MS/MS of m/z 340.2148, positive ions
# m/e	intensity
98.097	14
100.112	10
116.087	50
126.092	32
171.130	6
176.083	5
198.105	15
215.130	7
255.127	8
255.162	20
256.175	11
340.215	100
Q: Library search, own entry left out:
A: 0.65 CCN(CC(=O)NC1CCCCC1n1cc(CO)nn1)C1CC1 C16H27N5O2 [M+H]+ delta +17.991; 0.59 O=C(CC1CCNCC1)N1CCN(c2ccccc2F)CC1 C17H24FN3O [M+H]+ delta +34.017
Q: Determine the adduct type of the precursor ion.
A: [M+H]+
Q: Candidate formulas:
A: C16H26FN5O2 (+1.4 ppm), C13H27F2N5O3 (-2.0 ppm), C16H29N5OS (-5.2 ppm), C16H35ClNO2P (-5.5 ppm), C18H29NO5 (+8.7 ppm); 21 CHNOPSFCl formulas within 10 ppm
Q: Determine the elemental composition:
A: C16H26FN5O2
Q: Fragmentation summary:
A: 198.105 C9H13FN3O+, 126.092 C7H12NO+, 116.087 C6H11FN+, 100.112 C6H14N+, 98.097 C6H12N+
Q: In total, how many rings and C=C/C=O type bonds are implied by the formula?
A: 6
Q: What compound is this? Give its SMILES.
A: C(=O)(CN(CC)C1CC1)NCC1CC(F)CN1Cc1noc(C)n1
Q: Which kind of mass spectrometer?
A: Bruker timsTOF Pro 2
Q: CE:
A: 20 eV
Q: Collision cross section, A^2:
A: 177.4
